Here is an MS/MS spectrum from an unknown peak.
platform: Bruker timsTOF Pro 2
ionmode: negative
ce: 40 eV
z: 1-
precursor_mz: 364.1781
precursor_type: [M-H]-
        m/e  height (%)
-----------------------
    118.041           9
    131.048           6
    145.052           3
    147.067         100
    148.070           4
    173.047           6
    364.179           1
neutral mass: 365.1852
precursor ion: C20H22N5O2-
fragments: 173.047 C8H5N4O-, 147.067 C7H7N4-, 145.052 C7H5N4-, 131.048 C9H7O-, 118.041 C6H4N3-
formula: C20H23N5O2
rdbe: 12
groups: amide; alcohol; tertiary amine; benzene ring; pyridine; piperidine; imidazole
smiles: O=C(NCc1nc2cccnc2[nH]1)C(c1ccccc1)N1CCC(O)CC1
name: 2-(4-hydroxypiperidin-1-yl)-N-({3H-imidazo[4,5-b]pyridin-2-yl}methyl)-2-phenylacetamide
